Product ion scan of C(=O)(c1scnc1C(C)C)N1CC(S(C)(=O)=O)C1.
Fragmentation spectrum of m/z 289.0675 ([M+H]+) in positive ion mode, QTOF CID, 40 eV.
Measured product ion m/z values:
Strong: 99.0143 99.0269 112.0221 126.0378 154.0324 169.0436 195.0591
Medium: 93.0341 94.0659 124.0221 127.0218 136.0220 152.0170 153.0559 183.0597 289.0684
